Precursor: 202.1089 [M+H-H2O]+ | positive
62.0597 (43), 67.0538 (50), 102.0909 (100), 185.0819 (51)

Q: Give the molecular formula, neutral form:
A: C10H13N5O
Q: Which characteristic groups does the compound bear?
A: alcohol, imidazole, pyrimidine
Q: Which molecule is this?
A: trans-Zeatin
Q: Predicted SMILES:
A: CC(=CCNc1ncnc2nc[nH]c12)CO
Q: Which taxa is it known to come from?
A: Zea mays, Solanum lycopersicum, Arabidopsis thaliana, Agrobacterium tumefaciens, among others
Q: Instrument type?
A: Orbitrap ID-X
Q: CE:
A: NCE 45
